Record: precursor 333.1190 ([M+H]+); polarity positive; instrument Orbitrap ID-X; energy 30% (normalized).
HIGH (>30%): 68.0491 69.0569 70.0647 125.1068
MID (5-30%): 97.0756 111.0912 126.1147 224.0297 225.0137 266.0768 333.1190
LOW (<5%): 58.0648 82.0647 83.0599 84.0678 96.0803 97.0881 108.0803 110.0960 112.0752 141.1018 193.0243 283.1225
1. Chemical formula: C13H18F2N4O2S
2. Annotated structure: O=S(=O)(c1ccn(C2CC2(F)F)n1)N(C1CC1)C1CCNC1
